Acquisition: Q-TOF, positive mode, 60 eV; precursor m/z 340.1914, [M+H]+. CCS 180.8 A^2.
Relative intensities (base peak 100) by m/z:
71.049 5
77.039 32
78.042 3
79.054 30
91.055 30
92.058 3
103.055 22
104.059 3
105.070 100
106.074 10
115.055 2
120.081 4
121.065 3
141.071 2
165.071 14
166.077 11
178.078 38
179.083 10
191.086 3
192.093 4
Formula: C21H25NO3
Smiles: O=C(CC1CCCO1)NCc1cccc(COCc2ccccc2)c1
